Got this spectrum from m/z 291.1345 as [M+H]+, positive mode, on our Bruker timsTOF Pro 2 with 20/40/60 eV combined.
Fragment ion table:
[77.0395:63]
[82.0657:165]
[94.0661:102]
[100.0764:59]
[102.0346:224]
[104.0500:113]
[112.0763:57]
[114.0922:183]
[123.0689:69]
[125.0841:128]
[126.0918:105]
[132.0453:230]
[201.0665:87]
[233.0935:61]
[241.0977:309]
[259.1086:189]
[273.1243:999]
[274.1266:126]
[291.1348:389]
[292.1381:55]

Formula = C15H18N2O4
Smiles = COC1CC(CO)N(C(=O)COc2ccccc2C#N)C1
